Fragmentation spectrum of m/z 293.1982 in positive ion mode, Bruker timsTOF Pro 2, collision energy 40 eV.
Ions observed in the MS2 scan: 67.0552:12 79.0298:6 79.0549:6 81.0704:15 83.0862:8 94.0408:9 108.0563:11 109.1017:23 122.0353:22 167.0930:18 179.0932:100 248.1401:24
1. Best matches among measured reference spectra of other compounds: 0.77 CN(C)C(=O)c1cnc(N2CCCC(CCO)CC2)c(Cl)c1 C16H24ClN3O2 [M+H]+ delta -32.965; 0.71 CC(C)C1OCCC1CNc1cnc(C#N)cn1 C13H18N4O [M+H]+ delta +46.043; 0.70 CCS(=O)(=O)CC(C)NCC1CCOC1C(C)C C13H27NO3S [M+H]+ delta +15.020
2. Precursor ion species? [M+H]+
3. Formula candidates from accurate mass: C13H29N2O3P (-2.2 ppm), C15H24N4O2 (+3.4 ppm), C15H32OS2 (+5.0 ppm), C14H28O6 (+8.0 ppm); 11 CHNOPSFCl formulas within 10 ppm
4. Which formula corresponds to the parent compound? C15H24N4O2
5. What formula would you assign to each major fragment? 248.1401 C13H18N3O2+; 179.0932 C8H11N4O+; 167.0930 C7H11N4O+; 122.0353 C5H4N3O+; 109.1017 C8H13+
6. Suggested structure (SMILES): CCNC(=O)c1ccc(NCC2CCOC2C(C)C)nn1
